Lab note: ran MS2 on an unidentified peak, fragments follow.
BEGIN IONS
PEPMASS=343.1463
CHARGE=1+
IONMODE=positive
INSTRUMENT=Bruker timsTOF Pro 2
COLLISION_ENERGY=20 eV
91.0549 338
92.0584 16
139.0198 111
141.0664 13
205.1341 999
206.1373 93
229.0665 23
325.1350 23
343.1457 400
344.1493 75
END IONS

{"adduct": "[M+H]+", "neutral_mass": "342.1380", "precursor_ion": "C19H20FN2O3+", "fragments": "205.1341 C12H17N2O+, 139.0198 C7H4FO2+", "formula": "C19H19FN2O3", "rdbe": "11", "groups": "amide, lactam, phenol, benzene ring, aryl fluoride", "name": "N-[(1-benzyl-5-oxopyrrolidin-3-yl)methyl]-4-fluoro-2-hydroxybenzamide", "smiles": "c1ccccc1CN1CC(CNC(=O)c2ccc(F)cc2O)CC1=O"}
